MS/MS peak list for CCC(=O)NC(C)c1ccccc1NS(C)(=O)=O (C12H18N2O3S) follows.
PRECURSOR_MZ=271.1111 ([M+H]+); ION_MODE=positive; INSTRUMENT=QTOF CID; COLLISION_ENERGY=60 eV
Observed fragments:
**MAJOR (over 30%)** 91.0548, 118.0659
**MODERATE (5 to 30%)** 104.0499, 117.0580
**MINOR (up to 5%)** 65.0389, 78.0463
Ion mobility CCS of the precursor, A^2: 157.7
